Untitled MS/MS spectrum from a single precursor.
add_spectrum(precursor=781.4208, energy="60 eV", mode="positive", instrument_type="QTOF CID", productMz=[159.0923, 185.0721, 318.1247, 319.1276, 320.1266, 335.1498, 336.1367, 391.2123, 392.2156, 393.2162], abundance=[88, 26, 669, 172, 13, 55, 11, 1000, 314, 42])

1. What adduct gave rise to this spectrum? [2M+H]+
2. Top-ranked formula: C23H26N4O2
3. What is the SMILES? CCC(C)NC(=O)c1cccc(CNC(=O)c2cnc(C)n2-c2ccccc2)c1
4. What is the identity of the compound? N-({3-[(butan-2-yl)carbamoyl]phenyl}methyl)-2-methyl-1-phenyl-1H-imidazole-5-carboxamide
